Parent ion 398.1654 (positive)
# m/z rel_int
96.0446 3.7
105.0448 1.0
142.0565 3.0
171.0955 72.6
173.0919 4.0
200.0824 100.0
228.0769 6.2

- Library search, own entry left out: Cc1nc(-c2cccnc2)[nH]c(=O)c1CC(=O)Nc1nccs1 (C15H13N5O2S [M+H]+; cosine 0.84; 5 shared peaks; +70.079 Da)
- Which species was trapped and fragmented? [M+H]+
- Give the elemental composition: C20H23N5O2S
- Fragment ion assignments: 228.0769 C12H10N3O2+; 200.0824 C11H10N3O+; 171.0955 C8H15N2S+
- Which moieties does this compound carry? amide, pyridine, thiazole, pyrimidine
- Molecular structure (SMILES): CCCc1nc(NC(=O)Cc2c(C)nc(-c3cccnc3)[nH]c2=O)sc1CC
- Record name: N-(5-ethyl-4-propyl-1,3-thiazol-2-yl)-2-[4-methyl-6-oxo-2-(pyridin-3-yl)-1,6-dihydropyrimidin-5-yl]acetamide
- Instrument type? Bruker timsTOF Pro 2
- Energy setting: 40 eV
- Collision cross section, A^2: 203.2
